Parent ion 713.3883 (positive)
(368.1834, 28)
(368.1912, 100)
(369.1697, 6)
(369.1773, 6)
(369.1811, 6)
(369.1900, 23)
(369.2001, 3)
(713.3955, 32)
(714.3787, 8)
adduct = [2M+Na]+
formula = C18H27N5S
instrument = Bruker timsTOF Pro 2
collision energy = 20 eV
ccs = 286.1
